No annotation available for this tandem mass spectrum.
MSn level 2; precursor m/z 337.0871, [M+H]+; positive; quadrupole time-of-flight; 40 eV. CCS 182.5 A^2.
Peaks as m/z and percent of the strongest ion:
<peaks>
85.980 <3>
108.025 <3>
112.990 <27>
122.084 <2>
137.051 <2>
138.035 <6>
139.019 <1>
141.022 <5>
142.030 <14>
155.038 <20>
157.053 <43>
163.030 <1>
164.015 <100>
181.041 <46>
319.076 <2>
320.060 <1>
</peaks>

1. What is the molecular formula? C15H14ClFN4O2
2. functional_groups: amide, benzene ring, pyrimidine, aryl fluoride, aryl chloride
3. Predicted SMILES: c1cc(NC(=O)c2nc(C(C)C)ncc2Cl)cc(F)c1C(N)=O
4. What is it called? N-(4-carbamoyl-3-fluorophenyl)-5-chloro-2-(propan-2-yl)pyrimidine-4-carboxamide
